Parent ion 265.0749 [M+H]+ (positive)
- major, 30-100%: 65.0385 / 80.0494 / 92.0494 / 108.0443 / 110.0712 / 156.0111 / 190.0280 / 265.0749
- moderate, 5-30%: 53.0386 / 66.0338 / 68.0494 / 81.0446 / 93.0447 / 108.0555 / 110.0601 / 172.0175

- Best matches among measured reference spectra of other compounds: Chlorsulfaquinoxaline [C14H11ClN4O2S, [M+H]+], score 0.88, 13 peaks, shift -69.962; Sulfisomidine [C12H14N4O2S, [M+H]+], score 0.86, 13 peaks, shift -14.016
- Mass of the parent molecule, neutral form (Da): 264.0681
- Formula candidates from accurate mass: C8H16ClF3N2S (+0.5 ppm), C11H12N4O2S (-1.8 ppm), C19H8N2 (-4.3 ppm); 18 CHNOPSFCl formulas within 5 ppm
- Assigned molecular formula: C11H12N4O2S
- Count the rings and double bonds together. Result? 8
- Functional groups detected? aniline nitrogen, sulfonamide, benzene ring, pyrimidine
- Proposed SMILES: O=S(=O)(Nc1nccc(C)n1)c1ccc(N)cc1
- Library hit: sulfamerazine
- Instrument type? Orbitrap ID-X, MSn scans merged into one pseudo-MS2
- Energy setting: merged NCE 20/30/40/60
